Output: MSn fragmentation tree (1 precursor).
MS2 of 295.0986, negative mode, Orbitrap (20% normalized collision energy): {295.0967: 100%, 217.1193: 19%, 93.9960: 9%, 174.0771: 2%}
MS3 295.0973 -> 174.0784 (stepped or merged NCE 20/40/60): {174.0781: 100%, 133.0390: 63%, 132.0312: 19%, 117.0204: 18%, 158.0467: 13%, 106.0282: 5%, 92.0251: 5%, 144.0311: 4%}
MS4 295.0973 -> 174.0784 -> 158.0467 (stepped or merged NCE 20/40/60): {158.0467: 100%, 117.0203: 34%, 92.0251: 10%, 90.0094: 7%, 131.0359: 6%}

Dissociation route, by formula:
C11H15N6O2S- -(C3H7NO2S)-> C8H8N5- -(CH4)-> C7H4N5-
- Ion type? [M-H]-
- Chemical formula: C11H16N6O2S
- Structure, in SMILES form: CC1CN(c2ncnc3nc[nH]c23)CCN1S(C)(=O)=O
